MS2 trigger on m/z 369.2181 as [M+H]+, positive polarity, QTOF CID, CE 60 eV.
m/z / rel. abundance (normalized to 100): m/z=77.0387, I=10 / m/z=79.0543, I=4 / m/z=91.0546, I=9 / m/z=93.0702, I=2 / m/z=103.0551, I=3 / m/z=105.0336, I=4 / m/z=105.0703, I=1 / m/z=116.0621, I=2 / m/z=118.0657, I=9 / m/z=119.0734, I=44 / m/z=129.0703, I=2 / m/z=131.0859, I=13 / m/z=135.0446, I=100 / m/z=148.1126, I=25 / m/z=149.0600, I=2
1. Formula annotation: C22H28N2O3
2. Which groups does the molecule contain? amide, tertiary amine, benzene ring
3. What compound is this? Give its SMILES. CCc1ccc(C(CNC(=O)CCc2ccc3c(c2)OCO3)N(C)C)cc1
